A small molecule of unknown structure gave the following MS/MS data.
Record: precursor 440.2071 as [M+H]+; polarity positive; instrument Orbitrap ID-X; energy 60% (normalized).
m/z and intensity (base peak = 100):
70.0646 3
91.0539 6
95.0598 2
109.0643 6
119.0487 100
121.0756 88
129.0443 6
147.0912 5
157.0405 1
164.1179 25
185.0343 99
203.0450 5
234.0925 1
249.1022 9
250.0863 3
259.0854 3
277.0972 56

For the [M+H]+ case the neutral comes to 440.2071 - 1.0073 = 439.1998 Da.
At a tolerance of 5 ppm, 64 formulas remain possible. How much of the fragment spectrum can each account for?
C26H25N5O2 -2.3 ppm, 98%
C17H27FN9O2P -2.5 ppm, 98%
C18H27ClFN9O -2.9 ppm, 98%
C19H30N5O5P +3.1 ppm, 96%
Tie-break: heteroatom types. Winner C26H25N5O2 (-2.3 ppm, RDBE 17); runner-up C17H27FN9O2P needs more element kinds.
Interpretation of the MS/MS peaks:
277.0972 C17H13N2O2+, loss of C9H13N3
185.0343 C10H5N2O2+, loss of C16H21N3
164.1179 C9H14N3+, loss of C17H12N2O2
121.0756 C7H9N2+, loss of C19H17N3O2
119.0487 C8H7O+, loss of C18H19N5O
Compound: Cc1cccc(C(=O)Nc2c(C(=O)N3CCN(c4ccccn4)CC3)[nH]c3ccccc23)c1; Formula: C26H25N5O2
